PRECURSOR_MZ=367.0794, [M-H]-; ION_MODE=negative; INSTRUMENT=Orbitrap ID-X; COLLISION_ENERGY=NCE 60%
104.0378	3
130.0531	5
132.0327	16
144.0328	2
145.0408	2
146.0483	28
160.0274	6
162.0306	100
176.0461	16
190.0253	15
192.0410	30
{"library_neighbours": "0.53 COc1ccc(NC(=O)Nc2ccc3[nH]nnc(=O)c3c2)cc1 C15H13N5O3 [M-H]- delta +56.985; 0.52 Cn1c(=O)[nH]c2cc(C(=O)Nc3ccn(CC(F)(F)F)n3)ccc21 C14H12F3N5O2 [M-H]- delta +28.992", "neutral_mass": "368.0869", "formula": "C16H12N6O5", "fragments": "192.0410 C8H6N3O3-, 190.0253 C8H4N3O3-, 176.0461 C8H6N3O2-, 162.0306 C7H4N3O2-, 130.0531 C8H6N2-", "smiles": "O=[N+]([O-])c1ccc2nc(COCc3nc4ccc([N+](=O)[O-])cc4[nH]3)[nH]c2c1"}
